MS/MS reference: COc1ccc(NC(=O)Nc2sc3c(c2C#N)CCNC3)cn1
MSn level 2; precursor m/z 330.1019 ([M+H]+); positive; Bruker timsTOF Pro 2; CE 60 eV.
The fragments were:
"Mass","INTENSITY (%)","annotation"
"76.018","7","C5H2N+"
"80.037","12","C4H4N2+"
"91.028","20","C5H3N2+"
"108.032","58",""
"119.025","69","C6H3N2O+"
"136.027","100",""
"151.051","61","C7H7N2O2+"
